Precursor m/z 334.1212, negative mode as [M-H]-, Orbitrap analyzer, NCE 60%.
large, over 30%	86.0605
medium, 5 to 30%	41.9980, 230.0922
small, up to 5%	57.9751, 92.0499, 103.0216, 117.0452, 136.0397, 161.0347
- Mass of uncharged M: 335.1304
- What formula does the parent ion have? C16H20N3O3S-
- What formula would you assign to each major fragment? 117.0452 C7H5N2-; 86.0605 C4H8NO-; 41.9980 CNO-
- Assign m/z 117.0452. C7H5N2-
- What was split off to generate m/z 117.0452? C9H15NO3S
- Which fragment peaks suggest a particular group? 41.9980 = cyanate
- What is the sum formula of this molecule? C16H21N3O3S
- Double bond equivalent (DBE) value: 8
- Which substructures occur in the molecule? amide; aniline nitrogen; benzene ring; morpholine
- Proposed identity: N-isobutyryl-N'-[2-(4-morpholinylcarbonyl)phenyl]thiourea
- SMILES: c1(NC(=S)NC(=O)C(C)C)ccccc1C(=O)N1CCOCC1
